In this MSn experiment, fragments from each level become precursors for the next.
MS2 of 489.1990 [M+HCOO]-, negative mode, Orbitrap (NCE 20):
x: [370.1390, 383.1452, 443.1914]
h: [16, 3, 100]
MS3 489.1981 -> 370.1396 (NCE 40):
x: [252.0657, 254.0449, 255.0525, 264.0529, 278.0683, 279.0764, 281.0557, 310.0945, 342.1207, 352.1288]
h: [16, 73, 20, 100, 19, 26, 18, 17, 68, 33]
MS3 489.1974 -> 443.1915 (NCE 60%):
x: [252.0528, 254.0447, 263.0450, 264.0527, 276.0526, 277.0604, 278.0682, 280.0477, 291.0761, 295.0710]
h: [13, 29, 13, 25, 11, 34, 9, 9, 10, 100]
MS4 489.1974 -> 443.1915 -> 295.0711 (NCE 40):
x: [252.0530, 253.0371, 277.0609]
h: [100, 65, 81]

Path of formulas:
C23H29N4O8- -(C4H9NO3)-> C19H20N3O5-
C23H29N4O8- -(CH2O2)-> C22H27N4O6- -(C6H16N2O2)-> C16H11N2O4-
What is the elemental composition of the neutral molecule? C22H28N4O6. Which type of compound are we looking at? Benzenoids > Anthracenes > Anthraquinones. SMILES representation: O=C1c2c(O)ccc(O)c2C(=O)c2c(NCCNCCO)ccc(NCCNCCO)c21. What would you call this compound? mitoxantrone.
